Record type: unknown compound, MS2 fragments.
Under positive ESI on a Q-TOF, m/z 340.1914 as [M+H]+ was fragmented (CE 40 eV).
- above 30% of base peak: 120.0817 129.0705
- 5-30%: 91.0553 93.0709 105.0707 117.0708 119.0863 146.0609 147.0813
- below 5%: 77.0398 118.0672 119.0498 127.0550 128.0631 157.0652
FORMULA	C21H25NO3
SMILES	CCOCc1ccccc1CNC(=O)C1(O)CCc2ccccc2C1
